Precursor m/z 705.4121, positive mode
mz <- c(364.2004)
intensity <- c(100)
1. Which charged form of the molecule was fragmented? [2M+Na]+
2. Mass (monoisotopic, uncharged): 341.2103
3. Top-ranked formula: C20H27N3O2
4. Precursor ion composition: C40H54N6NaO4+
5. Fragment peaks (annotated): 364.2004 C20H27N3NaO2+
6. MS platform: Bruker timsTOF Pro 2
7. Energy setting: 20 eV
8. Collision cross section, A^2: 261.6
